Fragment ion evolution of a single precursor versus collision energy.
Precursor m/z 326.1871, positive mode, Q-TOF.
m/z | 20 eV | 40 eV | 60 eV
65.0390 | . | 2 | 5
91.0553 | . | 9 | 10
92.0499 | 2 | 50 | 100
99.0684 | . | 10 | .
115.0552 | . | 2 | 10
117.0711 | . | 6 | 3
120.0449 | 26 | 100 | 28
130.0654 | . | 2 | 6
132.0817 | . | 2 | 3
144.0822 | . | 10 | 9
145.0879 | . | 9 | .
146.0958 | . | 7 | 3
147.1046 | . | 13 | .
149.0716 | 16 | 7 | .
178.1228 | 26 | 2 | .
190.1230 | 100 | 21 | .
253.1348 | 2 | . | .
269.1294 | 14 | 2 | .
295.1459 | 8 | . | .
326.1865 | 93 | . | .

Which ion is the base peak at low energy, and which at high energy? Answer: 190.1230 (C12H16NO+) and 92.0499 (C6H6N+), respectively.
ADDUCT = [M+H]+
FRAGMENTS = 269.1294 C16H17N2O2+, 190.1230 C12H16NO+, 178.1228 C11H16NO+, 149.0716 C8H9N2O+, 147.1046 C10H13N+, 120.0449 C7H6NO+, 92.0499 C6H6N+
FORMULA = C19H23N3O2
SMILES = Cc1ncccc1C(=O)NCC1OCCN(C)C1c1ccccc1
